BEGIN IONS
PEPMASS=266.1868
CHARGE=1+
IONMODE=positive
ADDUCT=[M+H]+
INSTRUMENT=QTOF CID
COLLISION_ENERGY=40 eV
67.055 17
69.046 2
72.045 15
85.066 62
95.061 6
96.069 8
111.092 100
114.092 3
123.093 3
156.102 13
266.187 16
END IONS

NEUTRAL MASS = 265.1790
PRECURSOR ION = C14H24N3O2+
FRAGMENTS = 156.102 C8H14NO2+; 111.092 C6H11N2+; 96.069 C5H8N2+; 95.061 C5H7N2+; 85.066 C5H9O+; 72.045 C3H6NO+; 67.055 C5H7+
FORMULA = C14H23N3O2
RDBE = 5
GROUPS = amide; imidazole
SMILES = CC(C)c1nccn1CCC(=O)NC1CCCOC1
